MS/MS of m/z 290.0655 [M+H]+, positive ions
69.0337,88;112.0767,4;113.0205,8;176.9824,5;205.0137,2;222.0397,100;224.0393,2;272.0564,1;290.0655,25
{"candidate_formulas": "C12H13F2NO3S (-0.7 ppm), C14H11NO6 (-1.4 ppm), C13H6F3N5 (+2.4 ppm), C8H9F2N7OS (+8.6 ppm); 44 CHNOPSFCl formulas within 10 ppm", "formula": "C12H13F2NO3S", "smiles": "O=C(NCCS(=O)(=O)c1ccc(F)c(F)c1)C1CC1", "instrument": "Bruker timsTOF Pro 2", "collision_energy": "stepped 20/40/60 eV", "ccs": "158.1"}
